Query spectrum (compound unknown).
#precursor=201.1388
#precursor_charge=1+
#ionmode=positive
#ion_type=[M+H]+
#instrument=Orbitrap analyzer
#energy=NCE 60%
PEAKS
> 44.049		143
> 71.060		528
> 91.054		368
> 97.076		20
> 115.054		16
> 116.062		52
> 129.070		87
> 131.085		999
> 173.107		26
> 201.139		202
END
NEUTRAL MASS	200.1313
FRAGMENTS	131.085 C10H11+, 129.070 C10H9+, 116.062 C9H8+, 91.054 C7H7+, 71.060 C3H7N2+, 44.049 C2H6N+
FORMULA	C13H16N2
CLASS	Tetralins
NAME	Lopac-T-4264
SMILES	c1ccc2c(c1)CCCC2C1=NCCN1
